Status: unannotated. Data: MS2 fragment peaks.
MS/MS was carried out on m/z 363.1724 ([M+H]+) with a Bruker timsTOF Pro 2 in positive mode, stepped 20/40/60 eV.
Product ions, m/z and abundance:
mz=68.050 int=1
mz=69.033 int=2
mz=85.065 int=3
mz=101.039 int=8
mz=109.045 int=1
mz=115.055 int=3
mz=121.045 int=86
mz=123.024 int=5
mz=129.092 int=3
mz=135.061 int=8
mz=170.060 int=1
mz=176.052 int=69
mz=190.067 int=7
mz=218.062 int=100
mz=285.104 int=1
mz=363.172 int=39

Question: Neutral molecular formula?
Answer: C19H23FN2O4
Question: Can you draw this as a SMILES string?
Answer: CCOC1CC(NC(=O)CCc2ncc(-c3ccccc3F)o2)C1OC
Question: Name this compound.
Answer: N-(3-ethoxy-2-methoxycyclobutyl)-3-[5-(2-fluorophenyl)-1,3-oxazol-2-yl]propanamide
